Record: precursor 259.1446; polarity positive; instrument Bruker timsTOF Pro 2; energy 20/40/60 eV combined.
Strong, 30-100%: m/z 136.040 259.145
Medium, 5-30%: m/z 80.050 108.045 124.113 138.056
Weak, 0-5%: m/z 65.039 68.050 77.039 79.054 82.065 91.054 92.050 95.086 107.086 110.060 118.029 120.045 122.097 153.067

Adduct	[M+H]+
Formula	C15H18N2O2
Groups	amide; pyridine; pyrrolidine
Smiles	Cc1cc(=O)[nH]cc1C(=O)N1CC2CC=CCC2C1
